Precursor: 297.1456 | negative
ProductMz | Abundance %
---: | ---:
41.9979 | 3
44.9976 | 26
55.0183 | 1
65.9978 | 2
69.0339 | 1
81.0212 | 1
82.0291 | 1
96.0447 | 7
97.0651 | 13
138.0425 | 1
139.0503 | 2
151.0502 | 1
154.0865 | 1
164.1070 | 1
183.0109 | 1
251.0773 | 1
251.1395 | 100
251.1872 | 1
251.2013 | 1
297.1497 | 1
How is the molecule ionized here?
[M+HCOO]-
Formula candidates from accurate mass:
C13H20N2O3 (0.0 ppm), C8H21ClN6O (+3.4 ppm), C7H21N6O2P (+4.1 ppm); 5 CHNOPSFCl formulas within 5 ppm
Q: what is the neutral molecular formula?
C13H20N2O3
MS2 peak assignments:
251.1395 C13H19N2O3-, 41.9979 CNO-
Name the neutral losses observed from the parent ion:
CH2O2 (formic acid from the adduct) to 251.1395
Predicted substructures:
amide; alcohol
Structure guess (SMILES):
O=C(NCC1(CO)CCCC1)c1c(C)noc1C
Instrument:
Orbitrap ID-X
Which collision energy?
merged NCE 15/20/60
